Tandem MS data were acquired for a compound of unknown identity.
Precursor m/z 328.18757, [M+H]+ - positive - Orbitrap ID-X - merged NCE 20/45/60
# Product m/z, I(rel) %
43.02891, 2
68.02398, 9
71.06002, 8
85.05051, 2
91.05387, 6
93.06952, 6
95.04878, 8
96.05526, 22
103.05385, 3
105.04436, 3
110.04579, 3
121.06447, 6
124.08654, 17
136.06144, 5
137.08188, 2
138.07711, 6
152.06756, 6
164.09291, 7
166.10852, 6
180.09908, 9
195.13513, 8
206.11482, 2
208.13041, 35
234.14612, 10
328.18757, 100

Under [M+H]+, neutral M equals 328.18757 - 1.0073 = 327.1803 Da.
15 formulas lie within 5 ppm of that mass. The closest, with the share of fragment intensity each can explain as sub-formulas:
C16H29N3S2 0.0 ppm, 64%
C16H21N7O -1.4 ppm, 100%
C15H25N3O5 +2.7 ppm, 80%
C13H22FN7O2 -4.9 ppm, 100%
Rather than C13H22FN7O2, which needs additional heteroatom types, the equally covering C16H21N7O is selected (-1.4 ppm, RDBE 10).
Working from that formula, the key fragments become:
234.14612 C10H16N7+, loss of C6H6O
208.13041 C8H14N7+, loss of C8H8O
195.13513 C8H15N6+, loss of C8H7NO
180.09908 C6H10N7+, loss of C10H12O
95.04878 C6H7O+, loss of C10H15N7
Product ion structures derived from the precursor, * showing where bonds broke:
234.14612 *CCN(C#N)c1nc(NCC)nc(NCC)n1
208.13041 *N(C#N)c1nc(NCC)nc(NCC)n1
195.13513 *CN(*)c1nc(NCC)nc(NCC)n1
95.04878 *Oc1ccccc1
Everything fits CCNc1nc(NCC)nc(N(C#N)CCOc2ccccc2)n1, a C16H21N7O molecule.
